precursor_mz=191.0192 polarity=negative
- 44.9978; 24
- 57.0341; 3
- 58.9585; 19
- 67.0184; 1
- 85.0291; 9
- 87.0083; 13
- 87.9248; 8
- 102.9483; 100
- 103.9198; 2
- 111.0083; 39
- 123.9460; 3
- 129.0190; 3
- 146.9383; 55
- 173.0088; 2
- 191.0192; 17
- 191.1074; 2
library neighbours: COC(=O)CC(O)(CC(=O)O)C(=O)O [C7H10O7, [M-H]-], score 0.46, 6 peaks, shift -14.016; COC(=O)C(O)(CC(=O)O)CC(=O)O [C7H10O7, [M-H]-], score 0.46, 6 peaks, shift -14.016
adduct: [M-H]-
candidate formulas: C7H7ClF2N2 (-0.6 ppm), C6H8O7 (-2.7 ppm), C5H3F3N4O (+3.0 ppm); 4 CHNOPSFCl formulas within 5 ppm
formula: C6H8O7
class: Carboxylic acids and derivatives / Tricarboxylic acids and derivatives
np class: Fatty acids > Fatty Acids and Conjugates > Hydroxy fatty acids
groups: carboxylic acid; alcohol
name: citric acid
smiles: O=C(O)CC(O)(CC(=O)O)C(=O)O
instrument: Orbitrap ID-X
collision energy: stepped or merged NCE 15/20/60
